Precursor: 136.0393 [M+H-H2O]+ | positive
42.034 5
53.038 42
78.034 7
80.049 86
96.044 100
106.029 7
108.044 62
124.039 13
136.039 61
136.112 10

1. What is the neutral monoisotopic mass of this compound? 153.0426
2. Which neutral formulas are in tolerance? C7H7NO3 (0.0 ppm), C5H9F2NS (+1.4 ppm)
3. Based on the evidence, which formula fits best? C7H7NO3
4. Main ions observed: 124.039 C6H6NO2+; 108.044 C6H6NO+; 106.029 C6H4NO+; 96.044 C5H6NO+; 80.049 C5H6N+; 78.034 C5H4N+
5. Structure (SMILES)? Cn1cccc(C(=O)O)c1=O
6. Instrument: Orbitrap ID-X
7. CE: 20% (normalized)
